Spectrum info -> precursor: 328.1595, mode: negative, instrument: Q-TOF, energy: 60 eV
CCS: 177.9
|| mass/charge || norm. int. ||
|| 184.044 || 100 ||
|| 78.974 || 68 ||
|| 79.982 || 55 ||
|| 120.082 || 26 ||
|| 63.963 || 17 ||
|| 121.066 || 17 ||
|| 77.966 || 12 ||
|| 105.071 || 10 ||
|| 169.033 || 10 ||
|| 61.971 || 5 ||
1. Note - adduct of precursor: [M-H]-
2. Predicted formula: C16H27NO4S
3. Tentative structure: Cc1ccc(C)c(S(=O)(=O)NC(CO)CC(O)C(C)(C)C)c1
